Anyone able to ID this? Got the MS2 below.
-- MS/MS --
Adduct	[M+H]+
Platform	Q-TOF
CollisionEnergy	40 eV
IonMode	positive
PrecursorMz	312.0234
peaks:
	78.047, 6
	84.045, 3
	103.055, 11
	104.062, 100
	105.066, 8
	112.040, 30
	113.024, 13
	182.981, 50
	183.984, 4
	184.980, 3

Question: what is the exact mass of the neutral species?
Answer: 311.0157
Question: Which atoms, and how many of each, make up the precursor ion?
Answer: C13H15BrNO3+
Question: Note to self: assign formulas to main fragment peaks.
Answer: 182.981 C8H8Br+, 112.040 C5H6NO2+, 104.062 C8H8+
Question: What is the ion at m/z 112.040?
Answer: C5H6NO2+
Question: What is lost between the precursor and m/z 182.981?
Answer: C5H7NO3
Question: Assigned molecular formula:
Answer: C13H14BrNO3
Question: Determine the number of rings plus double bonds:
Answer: 7
Question: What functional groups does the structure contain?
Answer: carboxylic acid; amide; benzene ring; aryl bromide
Question: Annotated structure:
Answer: CC(NC(=O)C1CC1C(=O)O)c1cccc(Br)c1
